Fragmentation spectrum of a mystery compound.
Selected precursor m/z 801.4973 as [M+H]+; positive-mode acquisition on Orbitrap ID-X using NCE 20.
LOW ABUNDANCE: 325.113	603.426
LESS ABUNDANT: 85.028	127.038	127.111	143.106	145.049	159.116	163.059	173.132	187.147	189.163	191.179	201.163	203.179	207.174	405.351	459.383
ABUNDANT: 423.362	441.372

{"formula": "C42H72O14", "class": "Lipids and lipid-like molecules > Steroids and steroid derivatives > Steroidal glycosides", "smiles": "CC(CCC(O)C(C)(C)O)C1CCC2(C)C3CC=C4C(CCC(OC5OC(COC6OC(CO)C(O)C(O)C6O)C(O)C(O)C5O)C4(C)C)C3(C)C(O)CC12C", "name": "Mogroside II-A2"}
